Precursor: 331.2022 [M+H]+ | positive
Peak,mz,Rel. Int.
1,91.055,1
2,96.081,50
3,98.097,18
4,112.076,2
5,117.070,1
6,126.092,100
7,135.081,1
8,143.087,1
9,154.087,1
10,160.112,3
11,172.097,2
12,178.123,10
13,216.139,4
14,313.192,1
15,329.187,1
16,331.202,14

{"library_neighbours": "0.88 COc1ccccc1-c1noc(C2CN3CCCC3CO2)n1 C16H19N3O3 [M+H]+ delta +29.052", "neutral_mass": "330.1943", "formula": "C19H26N2O3", "precursor_ion": "C19H27N2O3+", "fragments": "216.139 C14H18NO+, 178.123 C11H16NO+, 126.092 C7H12NO+, 98.097 C6H12N+, 96.081 C6H10N+", "groups": "amide, tertiary amine, benzene ring, morpholine, pyrrolidine", "smiles": "O1CCN(C(=O)C2CN3CCCC3CO2)CC1(C)c1ccccc1", "instrument": "Bruker timsTOF Pro 2", "collision_energy": "40 eV", "ccs": "176.8"}
